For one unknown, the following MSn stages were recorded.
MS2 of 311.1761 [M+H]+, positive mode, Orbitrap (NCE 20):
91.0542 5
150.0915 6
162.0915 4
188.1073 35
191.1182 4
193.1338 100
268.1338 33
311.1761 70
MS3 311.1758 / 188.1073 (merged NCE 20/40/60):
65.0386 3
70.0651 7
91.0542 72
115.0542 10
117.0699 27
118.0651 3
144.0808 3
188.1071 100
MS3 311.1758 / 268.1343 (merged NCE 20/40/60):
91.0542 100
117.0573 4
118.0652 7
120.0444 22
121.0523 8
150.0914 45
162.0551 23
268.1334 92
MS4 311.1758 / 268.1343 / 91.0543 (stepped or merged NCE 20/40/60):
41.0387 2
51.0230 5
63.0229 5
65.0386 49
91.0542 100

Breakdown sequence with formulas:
C19H23N2O2+, minus C7H9NO gives C12H14NO+
C19H23N2O2+, minus C2H5N gives C17H18NO2+, minus C10H11NO2 gives C7H7+
Suggest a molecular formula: C19H22N2O2
Give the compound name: PTGR2-IN-1
Structure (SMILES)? COc1ccccc1N1CCN(C(=O)Cc2ccccc2)CC1
